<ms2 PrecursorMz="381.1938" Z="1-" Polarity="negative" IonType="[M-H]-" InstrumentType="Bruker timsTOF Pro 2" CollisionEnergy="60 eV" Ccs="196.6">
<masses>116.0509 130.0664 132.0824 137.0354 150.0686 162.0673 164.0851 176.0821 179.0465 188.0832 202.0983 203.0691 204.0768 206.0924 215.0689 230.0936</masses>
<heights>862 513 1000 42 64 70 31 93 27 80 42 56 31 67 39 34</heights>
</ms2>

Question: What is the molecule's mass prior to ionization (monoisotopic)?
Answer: 382.2005
Question: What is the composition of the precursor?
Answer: C21H25N4O3-
Question: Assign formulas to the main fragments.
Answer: 206.0924 C10H12N3O2-; 188.0832 C10H10N3O-; 176.0821 C9H10N3O-; 162.0673 C8H8N3O-; 150.0686 C7H8N3O-; 132.0824 C9H10N-; 130.0664 C9H8N-; 116.0509 C8H6N-
Question: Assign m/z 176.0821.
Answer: C9H10N3O-
Question: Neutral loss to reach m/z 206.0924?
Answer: C11H13NO
Question: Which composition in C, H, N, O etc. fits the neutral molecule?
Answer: C21H26N4O3
Question: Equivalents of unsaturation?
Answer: 11
Question: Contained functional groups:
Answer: amide, benzene ring, morpholine, pyrimidine
Question: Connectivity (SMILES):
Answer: Cc1nc(N2CCOCC2)[nH]c(=O)c1CCC(=O)N1c2ccccc2CC1C
